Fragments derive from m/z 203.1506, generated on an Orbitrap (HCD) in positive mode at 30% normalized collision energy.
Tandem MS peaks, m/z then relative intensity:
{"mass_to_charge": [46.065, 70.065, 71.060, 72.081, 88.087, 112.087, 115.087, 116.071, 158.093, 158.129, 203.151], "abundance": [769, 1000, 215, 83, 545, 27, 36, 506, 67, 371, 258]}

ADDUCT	[M+H]+
FORMULA	C8H18N4O2
SMILES	CN(C)C(N)=NCCCC(N)C(=O)O
NAME	(2S)-2-amino-5-[(N,N-dimethylcarbamimidoyl)amino]pentanoic acid
